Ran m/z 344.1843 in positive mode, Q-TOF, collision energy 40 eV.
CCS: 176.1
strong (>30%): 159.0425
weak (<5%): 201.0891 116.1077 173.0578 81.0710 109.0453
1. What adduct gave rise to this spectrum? [M+H]+
2. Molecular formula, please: C18H24F3NO2
3. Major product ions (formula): 201.0891 C11H12F3+, 159.0425 C8H6F3+, 116.1077 C6H14NO+
4. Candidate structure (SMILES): CCC(Cc1ccc(C(F)(F)F)cc1)C(=O)NCC1CCCOC1
